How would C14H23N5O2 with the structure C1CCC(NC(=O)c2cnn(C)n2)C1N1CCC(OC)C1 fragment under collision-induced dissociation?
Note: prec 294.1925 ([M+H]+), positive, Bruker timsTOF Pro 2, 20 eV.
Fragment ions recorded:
<mz_array>294.1927 193.1088 127.0619 110.0352 102.0916</mz_array>
<intensity_array>100 97 11 6 3</intensity_array>
Ion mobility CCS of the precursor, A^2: 169.8
